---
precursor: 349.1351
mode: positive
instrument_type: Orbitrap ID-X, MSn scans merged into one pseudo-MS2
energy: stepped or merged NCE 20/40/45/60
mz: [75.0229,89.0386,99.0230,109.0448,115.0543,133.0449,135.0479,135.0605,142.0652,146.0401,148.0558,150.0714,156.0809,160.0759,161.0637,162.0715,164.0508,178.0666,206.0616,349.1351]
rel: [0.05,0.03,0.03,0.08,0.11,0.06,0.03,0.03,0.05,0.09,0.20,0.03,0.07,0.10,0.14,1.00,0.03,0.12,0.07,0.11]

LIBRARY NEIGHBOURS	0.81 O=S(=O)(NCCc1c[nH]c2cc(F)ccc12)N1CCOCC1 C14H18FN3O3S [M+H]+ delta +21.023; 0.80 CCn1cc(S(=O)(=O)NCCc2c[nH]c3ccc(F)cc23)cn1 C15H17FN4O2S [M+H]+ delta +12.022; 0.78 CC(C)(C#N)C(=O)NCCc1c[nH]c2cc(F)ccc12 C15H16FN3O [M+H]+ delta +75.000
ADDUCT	[M+H]+
NEUTRAL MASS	348.1274
FORMULA	C21H17FN2O2
FRAGMENTS	206.0616 C11H9FNO2+, 178.0666 C10H9FNO+, 162.0715 C10H9FN+, 161.0637 C10H8FN+, 160.0759 C10H10NO+, 148.0558 C9H7FN+, 146.0401 C9H5FN+, 109.0448 C7H6F+
CLASS	Indoles and derivatives / Indolyl carboxylic acids and derivatives
SMILES	Cc1c(Cc2ccc3ccccc3n2)c2cc(F)ccc2n1CC(=O)O
